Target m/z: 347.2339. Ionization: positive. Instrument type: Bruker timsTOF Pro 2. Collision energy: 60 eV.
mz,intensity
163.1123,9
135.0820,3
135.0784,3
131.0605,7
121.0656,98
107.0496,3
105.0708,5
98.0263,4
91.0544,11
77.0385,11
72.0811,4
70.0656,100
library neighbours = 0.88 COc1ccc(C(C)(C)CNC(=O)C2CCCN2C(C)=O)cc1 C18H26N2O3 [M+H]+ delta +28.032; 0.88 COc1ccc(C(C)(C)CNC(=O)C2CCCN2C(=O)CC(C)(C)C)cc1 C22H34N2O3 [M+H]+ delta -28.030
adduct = [M+H]+
candidate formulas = C19H35ClO3 (-2.5 ppm), C20H30N2O3 (+2.8 ppm), C17H32ClFN4 (-9.6 ppm); 20 CHNOPSFCl formulas within 10 ppm
formula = C20H30N2O3
fragments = 163.1123 C11H15O+, 121.0656 C8H9O+, 107.0496 C7H7O+, 105.0708 C8H9+, 91.0544 C7H7+, 77.0385 C6H5+, 72.0811 C4H10N+, 70.0656 C4H8N+
diagnostic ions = 77.0385 = phenyl, 70.0656 = pyrrolinium (proline/pyrrolidine immonium)
smiles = CCCC(=O)N1CCCC1C(=O)NCC(C)(C)c1ccc(OC)cc1
